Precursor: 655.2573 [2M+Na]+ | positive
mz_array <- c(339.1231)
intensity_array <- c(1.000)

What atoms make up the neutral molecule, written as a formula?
C16H17FN4O2
Main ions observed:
339.1231 C16H17FN4NaO2+
MS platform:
Bruker timsTOF Pro 2
Which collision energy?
20 eV
Collision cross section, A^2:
240.4
